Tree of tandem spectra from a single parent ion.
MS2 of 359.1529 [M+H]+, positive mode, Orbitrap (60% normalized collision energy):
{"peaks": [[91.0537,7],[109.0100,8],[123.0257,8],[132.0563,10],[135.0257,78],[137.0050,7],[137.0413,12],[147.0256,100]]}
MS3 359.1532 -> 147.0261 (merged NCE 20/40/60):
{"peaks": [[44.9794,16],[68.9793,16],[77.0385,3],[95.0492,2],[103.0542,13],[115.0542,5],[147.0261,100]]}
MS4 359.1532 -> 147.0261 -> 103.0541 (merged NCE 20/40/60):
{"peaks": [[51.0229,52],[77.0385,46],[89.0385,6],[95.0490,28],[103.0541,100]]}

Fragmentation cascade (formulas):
C18H23N4O2S+ -(C9H16N4O2)-> C9H7S+ -(CS)-> C8H7+
formula: C18H22N4O2S
smiles: CCSc1ccccc1C(=O)N1CCC(n2cc(NC(C)=O)cn2)C1
